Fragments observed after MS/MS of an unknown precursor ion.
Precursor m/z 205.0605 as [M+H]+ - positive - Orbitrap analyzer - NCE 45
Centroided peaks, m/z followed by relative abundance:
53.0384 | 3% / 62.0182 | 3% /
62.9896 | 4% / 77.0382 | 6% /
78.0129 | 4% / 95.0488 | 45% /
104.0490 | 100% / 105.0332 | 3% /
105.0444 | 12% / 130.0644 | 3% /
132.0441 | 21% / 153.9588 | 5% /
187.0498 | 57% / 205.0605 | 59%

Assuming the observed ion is [M+H]+, M is 205.0605 - 1.0073 = 204.0532 Da.
5 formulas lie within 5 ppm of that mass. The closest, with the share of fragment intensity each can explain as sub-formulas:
C8H10F2N2S -0.3 ppm, 47%
C10H8N2O3 -1.3 ppm, 94%
C7H12ClF3O +1.7 ppm, 21%
m/z 187.0498 fits C10H8N2O3 (as C10H7N2O2+) and rules out C8H10F2N2S.
Fragment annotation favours C10H8N2O3, with a -1.3 ppm error and RDBE of 8.
Assign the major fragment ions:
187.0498 C10H7N2O2+, loss of water (H2O)
77.0382 C6H5+, loss of C4H4N2O3; phenyl
Which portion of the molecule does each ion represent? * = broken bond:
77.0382 *c1ccccc1
Correct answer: O=C(O)c1nn(-c2ccccc2)cc1O with formula C10H8N2O3
